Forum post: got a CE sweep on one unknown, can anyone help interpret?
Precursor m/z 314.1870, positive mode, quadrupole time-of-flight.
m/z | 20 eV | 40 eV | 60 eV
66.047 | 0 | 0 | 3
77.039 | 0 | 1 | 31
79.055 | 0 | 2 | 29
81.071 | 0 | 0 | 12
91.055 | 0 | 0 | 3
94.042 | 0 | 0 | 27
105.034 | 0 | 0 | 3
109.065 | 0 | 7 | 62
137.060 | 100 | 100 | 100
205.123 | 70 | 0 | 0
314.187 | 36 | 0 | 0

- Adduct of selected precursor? [M+H]+
- Peak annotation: 205.123 C13H17O2+, 137.060 C8H9O2+, 109.065 C7H9O+, 94.042 C4H4N3+, 81.071 C6H9+, 79.055 C6H7+, 77.039 C6H5+
- Molecular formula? C18H23N3O2
- Inferred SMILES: COc1ccc(CNc2ccnc(C)n2)c(OC2CCCC2)c1
